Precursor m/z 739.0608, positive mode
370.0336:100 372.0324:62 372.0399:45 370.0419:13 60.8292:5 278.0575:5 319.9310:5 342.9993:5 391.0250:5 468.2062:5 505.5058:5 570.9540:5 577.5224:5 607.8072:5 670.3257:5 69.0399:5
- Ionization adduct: [2M+H]+
- Calc. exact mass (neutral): 369.0260
- Identify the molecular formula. C16H16ClNO3S2
- Peak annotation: 370.0336 C16H17ClNO3S2+
- SMILES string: CS(=O)(=O)c1ccc(C(=O)N2CCCCc3cc(Cl)ccc32)s1
- Which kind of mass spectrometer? Bruker timsTOF Pro 2
- Which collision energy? 40 eV
- CCS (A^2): 243.2
